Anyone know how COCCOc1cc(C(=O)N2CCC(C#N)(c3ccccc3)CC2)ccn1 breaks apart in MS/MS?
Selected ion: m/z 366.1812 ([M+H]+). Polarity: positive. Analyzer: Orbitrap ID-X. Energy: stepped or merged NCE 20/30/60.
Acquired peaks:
59.049 : 35 [C3H7O+], 94.028 : 6 [C5H4NO+], 122.023 : 50 [C6H4NO2+], 122.060 : 3 [C7H8NO+], 128.062 : 5 [C10H8+], 131.085 : 5 [C10H11+], 143.085 : 16 [C11H11+], 151.050 : 16 [C7H7N2O2+], 281.128 : 20 [C17H17N2O2+], 308.139 : 100 [C18H18N3O2+], 334.155 : 13 [C20H20N3O2+], 366.180 : 59 [C21H24N3O3+]
